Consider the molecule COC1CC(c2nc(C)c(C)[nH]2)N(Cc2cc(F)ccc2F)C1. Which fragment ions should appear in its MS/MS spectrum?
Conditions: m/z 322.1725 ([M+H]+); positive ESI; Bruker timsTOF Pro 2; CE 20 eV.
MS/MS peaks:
strong (>30%): 226.1046 [C12H14F2NO+] 322.1734 [C17H22F2N3O+] 97.0765 [C5H9N2+]
medium (5-30%): 194.0786 [C11H10F2N+] 290.1471 [C16H18F2N3+]
weak (<5%): 135.0927
